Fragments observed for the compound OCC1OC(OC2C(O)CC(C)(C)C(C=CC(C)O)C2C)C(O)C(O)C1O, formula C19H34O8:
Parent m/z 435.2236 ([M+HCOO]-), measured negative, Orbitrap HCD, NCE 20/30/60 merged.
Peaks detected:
(44.998 100) CHO2-; (389.216 73) C19H33O8-; (101.024 36) C4H5O3-; (161.045 16) C6H9O5-; (97.029 15) C5H5O2-; (141.019 14) C6H5O4-; (59.014 13) C2H3O2-; (71.014 12) C3H3O2-; (113.024 10) C5H5O3-; (73.029 8) C3H5O2-; (435.223 7); (85.029 7) C4H5O2-; (55.019 4) C3H3O-; (273.075 4); (247.133 3) C15H19O3-; (83.014 3) C4H3O2-; (159.030 3) C6H7O5-; (99.008 2) C4H3O3-; (43.019 2) C2H3O-
